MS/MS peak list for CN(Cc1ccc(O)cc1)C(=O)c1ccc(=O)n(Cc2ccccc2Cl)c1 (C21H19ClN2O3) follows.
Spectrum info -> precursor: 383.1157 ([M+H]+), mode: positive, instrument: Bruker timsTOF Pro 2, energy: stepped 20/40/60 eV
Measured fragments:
weak (<5%): 99.0005, 107.0502, 153.0664
medium (5-30%): 89.0397, 122.0246, 231.0579, 277.0747
strong (>30%): 125.0162, 383.1169
Collision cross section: 186.8
